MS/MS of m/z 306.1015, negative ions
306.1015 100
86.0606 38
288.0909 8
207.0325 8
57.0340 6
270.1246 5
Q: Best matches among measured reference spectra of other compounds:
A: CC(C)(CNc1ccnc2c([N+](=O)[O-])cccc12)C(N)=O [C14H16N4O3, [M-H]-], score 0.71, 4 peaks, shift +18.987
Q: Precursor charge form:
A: [M-H]-
Q: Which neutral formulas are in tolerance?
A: C15H18ClN3O2 (+0.1 ppm), C9H19F2NO8 (+2.9 ppm), C13H17N5O2S (-4.9 ppm); 19 CHNOPSFCl formulas within 5 ppm
Q: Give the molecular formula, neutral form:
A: C15H18ClN3O2
Q: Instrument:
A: Orbitrap ID-X
Q: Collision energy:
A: NCE 20
